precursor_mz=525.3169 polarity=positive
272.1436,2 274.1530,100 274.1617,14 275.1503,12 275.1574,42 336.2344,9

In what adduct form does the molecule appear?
[2M+Na]+
Chemical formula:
C13H21N3O2
Which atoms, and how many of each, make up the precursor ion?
C26H42N6NaO4+
What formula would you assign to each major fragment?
274.1530 C13H21N3NaO2+
Instrument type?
Bruker timsTOF Pro 2
Energy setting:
20 eV
Collision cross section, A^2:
229.6
